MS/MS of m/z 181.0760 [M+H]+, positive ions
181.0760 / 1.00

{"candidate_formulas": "C12H8N2 (-0.1 ppm)", "formula": "C12H8N2", "precursor_ion": "C12H9N2+", "instrument": "Orbitrap ID-X", "collision_energy": "20% (normalized)"}
